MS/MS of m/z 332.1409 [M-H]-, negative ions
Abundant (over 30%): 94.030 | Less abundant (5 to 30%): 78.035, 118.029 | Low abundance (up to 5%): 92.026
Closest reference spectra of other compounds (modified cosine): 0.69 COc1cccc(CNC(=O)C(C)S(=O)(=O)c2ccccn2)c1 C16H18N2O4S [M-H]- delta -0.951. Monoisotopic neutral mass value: 333.1477. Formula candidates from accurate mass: C13H19N9S (-0.7 ppm), C20H19N3O2 (+1.3 ppm), C14H25Cl2N5 (-1.6 ppm), C13H24FN5S2 (+7.4 ppm); 48 CHNOPSFCl formulas within 10 ppm. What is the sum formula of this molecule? C20H19N3O2. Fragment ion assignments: 118.029 C7H4NO-, 94.030 C5H4NO-, 78.035 C5H4N-. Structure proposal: CCC(NC(=O)c1ccc(Oc2cccnc2)cc1)c1ccncc1. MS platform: Bruker timsTOF Pro 2. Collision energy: 60 eV. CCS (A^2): 189.9.
